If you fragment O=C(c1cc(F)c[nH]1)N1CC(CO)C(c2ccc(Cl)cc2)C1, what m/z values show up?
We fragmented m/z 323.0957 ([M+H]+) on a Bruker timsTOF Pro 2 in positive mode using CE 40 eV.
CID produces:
mz:84.025 int:112 [C4H3FN+]
mz:112.020 int:999 [C5H3FNO+]
mz:115.055 int:110
mz:116.063 int:102 [C9H8+]
mz:125.016 int:864
mz:129.071 int:138
mz:130.079 int:283
mz:141.071 int:288
mz:142.079 int:682
mz:149.016 int:71
mz:151.032 int:621
mz:165.047 int:500
mz:175.032 int:68
mz:177.047 int:151 [C11H10Cl+]
mz:194.074 int:479
mz:212.085 int:721
